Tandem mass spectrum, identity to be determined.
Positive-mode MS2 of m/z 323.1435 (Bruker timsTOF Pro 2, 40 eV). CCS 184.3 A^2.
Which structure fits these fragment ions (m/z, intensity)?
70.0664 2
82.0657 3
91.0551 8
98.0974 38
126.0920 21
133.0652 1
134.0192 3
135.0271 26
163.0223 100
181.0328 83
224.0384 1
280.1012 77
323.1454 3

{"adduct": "[M+H]+", "neutral_mass": "322.1351", "precursor_ion": "C16H23N2O3S+", "fragments": "280.1012 C14H18NO3S+; 181.0328 C9H9O2S+; 163.0223 C9H7OS+; 135.0271 C8H7S+; 126.0920 C7H12NO+; 98.0974 C6H12N+; 91.0551 C7H7+; 82.0657 C5H8N+", "diagnostic_ions": "91.0551 = benzyl/tropylium", "formula": "C16H22N2O3S", "rdbe": "7", "groups": "amide; secondary amine; benzene ring; piperidine", "smiles": "CC1NCCCC1C(=O)NCc1ccc2c(c1)CCS2(=O)=O"}
